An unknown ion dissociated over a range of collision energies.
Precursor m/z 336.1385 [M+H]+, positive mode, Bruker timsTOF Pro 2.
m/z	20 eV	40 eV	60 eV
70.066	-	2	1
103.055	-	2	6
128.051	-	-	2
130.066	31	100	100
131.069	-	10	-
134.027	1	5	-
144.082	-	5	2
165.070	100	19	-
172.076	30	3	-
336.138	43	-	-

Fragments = 172.076 C11H10NO+; 130.066 C9H8N+
Formula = C16H21N3O3S
Smiles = CNS(=O)(=O)C1CCN(C(=O)CCc2ccc3[nH]ccc3c2)C1
